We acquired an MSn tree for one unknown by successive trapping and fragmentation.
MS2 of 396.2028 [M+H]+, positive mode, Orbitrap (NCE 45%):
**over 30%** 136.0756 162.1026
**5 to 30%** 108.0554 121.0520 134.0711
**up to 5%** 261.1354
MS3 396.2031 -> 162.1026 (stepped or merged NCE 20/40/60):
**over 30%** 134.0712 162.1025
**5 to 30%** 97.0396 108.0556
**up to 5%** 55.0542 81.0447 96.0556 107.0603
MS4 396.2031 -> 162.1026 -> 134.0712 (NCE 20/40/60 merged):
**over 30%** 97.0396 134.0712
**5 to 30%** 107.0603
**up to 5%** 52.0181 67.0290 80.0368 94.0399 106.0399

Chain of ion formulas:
C21H26N5O3+ -(C12H14N2O3)-> C9H12N3+ -(C2H4)-> C7H8N3+
Formula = C21H25N5O3
Smiles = COc1ccccc1N1CC(C(=O)NC2CCCN(c3ncccn3)C2)CC1=O
